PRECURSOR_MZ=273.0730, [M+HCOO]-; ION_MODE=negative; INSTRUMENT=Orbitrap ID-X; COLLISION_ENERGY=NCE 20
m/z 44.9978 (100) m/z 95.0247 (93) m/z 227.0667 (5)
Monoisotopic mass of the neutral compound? 228.0746
Give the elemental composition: C9H12N2O5
What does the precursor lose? CH2O2 (formic acid from the adduct) to 227.0667
Ring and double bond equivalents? 5
Inferred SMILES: O=c1ncccn1C1OC(CO)C(O)C1O
Common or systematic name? Zebularine
